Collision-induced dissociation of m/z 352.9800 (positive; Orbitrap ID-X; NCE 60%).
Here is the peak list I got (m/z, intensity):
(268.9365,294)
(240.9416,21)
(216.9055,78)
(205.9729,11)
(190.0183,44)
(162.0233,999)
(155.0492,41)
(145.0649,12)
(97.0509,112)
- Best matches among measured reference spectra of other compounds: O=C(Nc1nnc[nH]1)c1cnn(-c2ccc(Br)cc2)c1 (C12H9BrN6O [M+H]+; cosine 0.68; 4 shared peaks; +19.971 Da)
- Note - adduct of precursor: [M+H]+
- What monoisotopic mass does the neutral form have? 351.9727
- Neutral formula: C13H10BrClN4O
- Can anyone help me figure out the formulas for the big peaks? 268.9365 C11H7BrClO+; 190.0183 C11H7ClO+; 162.0233 C10H7Cl+; 155.0492 C11H7O+; 97.0509 C3H5N4+
- Functional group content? benzene ring, furan, aryl chloride, aryl bromide
- Proposed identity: N-{[5-(4-bromo-2-chlorophenyl)furan-2-yl]methyl}-1H-1,2,4-triazol-3-amine
- Assigned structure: Clc1cc(Br)ccc1-c1ccc(CNc2ncn[nH]2)o1
